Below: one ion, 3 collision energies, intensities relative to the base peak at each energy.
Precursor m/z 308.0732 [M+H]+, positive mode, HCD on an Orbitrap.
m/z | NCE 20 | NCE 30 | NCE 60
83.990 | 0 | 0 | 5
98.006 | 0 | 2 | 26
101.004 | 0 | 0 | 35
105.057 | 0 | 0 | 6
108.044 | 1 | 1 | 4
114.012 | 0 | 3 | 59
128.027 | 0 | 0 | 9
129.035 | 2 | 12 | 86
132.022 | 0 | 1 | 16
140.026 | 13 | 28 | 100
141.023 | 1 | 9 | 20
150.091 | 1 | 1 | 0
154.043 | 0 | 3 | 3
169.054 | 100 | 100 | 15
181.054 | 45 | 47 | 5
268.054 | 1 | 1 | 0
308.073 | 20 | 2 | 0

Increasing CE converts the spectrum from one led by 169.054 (C6H9N4S+) to one led by 140.026 (C7H7ClN+).
Fragments	181.054 C7H9N4S+, 169.054 C6H9N4S+, 141.023 C4H5N4S+, 140.026 C7H7ClN+, 129.035 C4H7N3S+
Formula	C13H14ClN5S
Smiles	N(Cc1nnc(SCC#N)n1CC)c1ccc(Cl)cc1
